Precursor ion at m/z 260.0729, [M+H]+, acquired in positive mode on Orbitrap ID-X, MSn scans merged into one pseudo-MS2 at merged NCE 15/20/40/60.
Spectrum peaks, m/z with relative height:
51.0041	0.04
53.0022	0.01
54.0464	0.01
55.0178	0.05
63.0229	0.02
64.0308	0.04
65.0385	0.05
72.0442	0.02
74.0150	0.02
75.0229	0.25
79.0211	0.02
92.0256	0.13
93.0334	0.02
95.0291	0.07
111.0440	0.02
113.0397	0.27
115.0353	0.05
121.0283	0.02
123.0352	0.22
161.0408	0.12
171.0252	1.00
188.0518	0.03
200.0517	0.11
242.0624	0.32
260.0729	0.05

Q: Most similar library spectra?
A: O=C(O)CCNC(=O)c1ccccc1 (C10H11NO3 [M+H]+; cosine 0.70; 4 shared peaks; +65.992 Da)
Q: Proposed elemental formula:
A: C11H11F2NO4
Q: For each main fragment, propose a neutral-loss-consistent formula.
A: 242.0624 C11H10F2NO3+; 200.0517 C9H8F2NO2+; 171.0252 C8H5F2O2+; 115.0353 C6H5F2+; 95.0291 C6H4F+; 92.0256 C6H4O+; 75.0229 C6H3+; 55.0178 C3H3O+
Q: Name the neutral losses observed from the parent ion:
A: H2O (water) to 242.0624, C2H4O2 (acetic acid) to 200.0517
Q: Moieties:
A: carboxylic acid, amide, benzene ring
Q: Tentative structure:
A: O=C(O)CCNC(=O)c1cccc(OC(F)F)c1
Q: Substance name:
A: 3-{[3-(difluoromethoxy)phenyl]formamido}propanoic acid
